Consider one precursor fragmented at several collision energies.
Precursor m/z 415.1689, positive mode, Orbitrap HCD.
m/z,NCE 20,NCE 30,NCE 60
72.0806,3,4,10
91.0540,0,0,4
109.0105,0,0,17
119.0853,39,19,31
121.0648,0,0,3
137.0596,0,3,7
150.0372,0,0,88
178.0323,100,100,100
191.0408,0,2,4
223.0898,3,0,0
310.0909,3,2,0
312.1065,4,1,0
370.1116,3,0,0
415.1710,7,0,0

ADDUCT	[M+H]+
FRAGMENTS	178.0323 C9H8NOS+; 150.0372 C8H8NS+; 119.0853 C9H11+; 109.0105 C6H5S+
FORMULA	C22H26N2O4S
SMILES	COc1ccc(C2Sc3ccccc3N(CCN(C)C)C(=O)C2OC(C)=O)cc1
NAME	diltiazem
